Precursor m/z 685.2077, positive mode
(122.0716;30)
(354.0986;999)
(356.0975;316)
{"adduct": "[2M+Na]+", "formula": "C17H18ClN3O2", "groups": "amide; benzene ring; pyridine; aryl chloride", "smiles": "CCCC(=O)Nc1cccc(NC(=O)c2ccc(Cl)cn2)c1C", "name": "N-(3-butanamido-2-methylphenyl)-5-chloropyridine-2-carboxamide", "instrument": "Bruker timsTOF Pro 2", "collision_energy": "40 eV", "ccs": "254.5"}
